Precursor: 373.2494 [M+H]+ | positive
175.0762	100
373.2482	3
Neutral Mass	372.2413
Candidate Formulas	C19H33FN2O4 (-0.8 ppm), C22H32N2O3 (+2.2 ppm), C12H33FN8O2S (-2.7 ppm); 30 CHNOPSFCl formulas within 10 ppm
Formula	C22H32N2O3
Fragments	175.0762 C11H11O2+
Smiles	CC1CN(C(=O)C(C)(C)C)CC(C)N1C(=O)c1ccc2c(c1)CC(C)(C)O2
Instrument	Bruker timsTOF Pro 2
Collision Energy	20 eV
Ccs	198.5
